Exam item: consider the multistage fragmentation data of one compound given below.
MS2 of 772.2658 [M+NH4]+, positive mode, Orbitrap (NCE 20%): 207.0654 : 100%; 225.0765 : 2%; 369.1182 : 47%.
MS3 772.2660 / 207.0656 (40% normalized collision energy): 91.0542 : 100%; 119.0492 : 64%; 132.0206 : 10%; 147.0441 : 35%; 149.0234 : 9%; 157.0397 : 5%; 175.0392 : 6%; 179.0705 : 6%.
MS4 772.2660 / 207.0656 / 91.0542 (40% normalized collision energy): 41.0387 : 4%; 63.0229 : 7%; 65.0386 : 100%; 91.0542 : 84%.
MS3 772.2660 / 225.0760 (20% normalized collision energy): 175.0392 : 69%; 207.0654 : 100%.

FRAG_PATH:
C34H46NO19+, minus C23H35NO15 gives C11H11O4+, minus C4H4O4 gives C7H7+
C34H46NO19+, minus C23H33NO14 gives C11H13O5+
Formula: C34H42O19
Np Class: Shikimates and Phenylpropanoids > Phenylpropanoids (C6-C3)
Name: 3',6-Disinapoylsucrose
Smiles: COc1cc(C=CC(=O)OCC2OC(OC3(CO)OC(CO)C(O)C3OC(=O)C=Cc3cc(OC)c(O)c(OC)c3)C(O)C(O)C2O)cc(OC)c1O
